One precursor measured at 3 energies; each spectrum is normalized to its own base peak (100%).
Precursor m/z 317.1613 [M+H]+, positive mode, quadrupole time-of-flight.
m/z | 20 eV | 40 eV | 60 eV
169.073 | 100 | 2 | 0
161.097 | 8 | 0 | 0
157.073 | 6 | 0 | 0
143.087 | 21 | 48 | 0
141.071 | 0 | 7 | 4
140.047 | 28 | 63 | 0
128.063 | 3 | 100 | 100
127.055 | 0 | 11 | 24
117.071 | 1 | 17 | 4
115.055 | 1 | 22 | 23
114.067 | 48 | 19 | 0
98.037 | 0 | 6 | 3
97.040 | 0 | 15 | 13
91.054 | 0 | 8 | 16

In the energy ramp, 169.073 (C6H9N4O2+) starts as the base peak and 128.063 (C10H8+) ends as it.
Which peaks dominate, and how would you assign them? 169.073 C6H9N4O2+; 143.087 C11H11+; 140.047 C5H6N3O2+; 128.063 C10H8+; 127.055 C10H7+; 117.071 C9H9+; 115.055 C9H7+; 114.067 C4H8N3O+
Molecular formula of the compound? C16H20N4O3
Proposed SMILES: Cc1nc(CNC(=O)NCC2CCOC2c2ccccc2)no1
